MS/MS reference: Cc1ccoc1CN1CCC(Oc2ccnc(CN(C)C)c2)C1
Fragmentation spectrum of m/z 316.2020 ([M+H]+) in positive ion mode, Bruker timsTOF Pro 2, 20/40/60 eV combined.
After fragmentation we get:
peak_list = [(91.0551, 2), (95.0499, 100, "C6H7O+"), (153.1032, 9, "C8H13N2O+"), (164.1079, 33, "C10H14NO+"), (316.2029, 15, "C18H26N3O2+")]
Collision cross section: 258.9
